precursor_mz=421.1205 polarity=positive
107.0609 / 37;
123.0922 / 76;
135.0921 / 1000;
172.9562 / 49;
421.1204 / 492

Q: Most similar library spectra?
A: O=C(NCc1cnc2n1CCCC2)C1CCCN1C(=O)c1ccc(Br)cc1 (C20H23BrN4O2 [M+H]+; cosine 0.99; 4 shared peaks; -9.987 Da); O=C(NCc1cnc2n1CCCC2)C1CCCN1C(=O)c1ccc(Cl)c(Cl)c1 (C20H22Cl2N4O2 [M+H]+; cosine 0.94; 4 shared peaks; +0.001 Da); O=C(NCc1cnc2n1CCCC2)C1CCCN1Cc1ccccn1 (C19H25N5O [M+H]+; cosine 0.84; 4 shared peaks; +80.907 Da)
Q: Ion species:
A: [M+H]+
Q: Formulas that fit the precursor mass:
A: C20H22Cl2N4O2 (+3.0 ppm), C21H19F3N2O2S (+3.1 ppm), C15H24F3O8P (-6.8 ppm), C13H18F6N6OS (-8.3 ppm), C19H20N2O9 (-8.7 ppm); 241 CHNOPSFCl formulas within 10 ppm
Q: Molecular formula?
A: C20H22Cl2N4O2
Q: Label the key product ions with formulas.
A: 172.9562 C7H3Cl2O+, 135.0921 C8H11N2+, 123.0922 C7H11N2+
Q: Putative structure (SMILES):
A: O=C(NCc1cnc2n1CCCC2)C1CCCN1C(=O)c1cc(Cl)cc(Cl)c1
Q: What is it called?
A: 1-(3,5-dichlorobenzoyl)-N-({5H,6H,7H,8H-imidazo[1,2-a]pyridin-3-yl}methyl)pyrrolidine-2-carboxamide
Q: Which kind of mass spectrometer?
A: Bruker timsTOF Pro 2
Q: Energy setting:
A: 20/40/60 eV combined
Q: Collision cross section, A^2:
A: 193.7
